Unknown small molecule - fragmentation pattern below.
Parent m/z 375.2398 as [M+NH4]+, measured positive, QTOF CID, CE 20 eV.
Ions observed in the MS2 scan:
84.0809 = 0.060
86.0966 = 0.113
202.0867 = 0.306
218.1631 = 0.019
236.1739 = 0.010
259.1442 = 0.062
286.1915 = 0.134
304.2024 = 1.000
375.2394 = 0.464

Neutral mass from [M+NH4]+: 375.2398 - 18.0338 = 357.2060 Da.
40 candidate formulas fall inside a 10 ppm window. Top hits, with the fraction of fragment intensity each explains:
C13H27N9OS +0.1 ppm, 100%
C20H27N3O3 +2.1 ppm, 100%
C16H23N9O +9.6 ppm, 100%
Product-ion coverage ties C20H27N3O3 with C16H23N9O; formula assigned as C20H27N3O3 (+2.1 ppm, RDBE 9).
Reading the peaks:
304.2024 C17H26N3O2+, loss of C3H5NO
286.1915 C17H24N3O+, loss of C3H7NO2
259.1442 C15H19N2O2+, loss of C5H12N2O
202.0867 C12H12NO2+, loss of C8H19N3O
86.0966 C5H12N+, loss of C15H19N3O3
84.0809 C5H10N+, loss of C15H21N3O3; tetrahydropyridinium (piperidine type)
Fragment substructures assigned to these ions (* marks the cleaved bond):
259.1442 *c1ccccc1C(=O)N1CCC(CNC(C)=O)CC1
202.0867 *C(=O)c1ccccc1N(C)C(=O)C1CC1
86.0966 *C1CCN(*)CC1
84.0809 *C1CCN(*)CC1
Final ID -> CC(=O)NCC1CCN(C(=O)c2ccccc2N(C)C(=O)C2CC2)CC1 | C20H27N3O3
